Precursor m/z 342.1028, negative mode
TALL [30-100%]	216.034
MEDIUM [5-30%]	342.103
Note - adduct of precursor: [M-H]-
Molecular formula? C15H21NO6S
Formula, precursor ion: C15H20NO6S-
Identify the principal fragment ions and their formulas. 216.034 C8H10NO4S-
Top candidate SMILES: c1c(OC)ccc(OC)c1S(=O)(=O)NC1(CC(=O)O)CCCC1
Which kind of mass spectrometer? Orbitrap ID-X
Energy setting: 20% (normalized)
